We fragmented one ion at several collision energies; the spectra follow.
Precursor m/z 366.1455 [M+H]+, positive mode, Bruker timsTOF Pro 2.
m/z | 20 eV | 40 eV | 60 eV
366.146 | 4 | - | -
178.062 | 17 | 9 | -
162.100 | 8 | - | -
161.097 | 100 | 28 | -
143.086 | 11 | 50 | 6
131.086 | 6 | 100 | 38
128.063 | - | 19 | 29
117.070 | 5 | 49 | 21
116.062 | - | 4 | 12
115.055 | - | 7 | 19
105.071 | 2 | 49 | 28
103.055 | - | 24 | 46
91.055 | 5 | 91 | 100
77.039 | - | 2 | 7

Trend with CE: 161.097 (C11H13O+) dominant early, 91.055 (C7H7+) dominant late.
Question: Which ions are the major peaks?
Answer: 178.062 C8H8N3O2+, 161.097 C11H13O+, 143.086 C11H11+, 131.086 C10H11+, 128.063 C10H8+, 117.070 C9H9+, 116.062 C9H8+, 115.055 C9H7+
Question: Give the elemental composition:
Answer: C20H19N3O4
Question: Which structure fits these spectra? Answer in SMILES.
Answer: O=C(Nc1ccc(-c2noc(=O)[nH]2)cc1)C1(c2ccccc2)CCOCC1
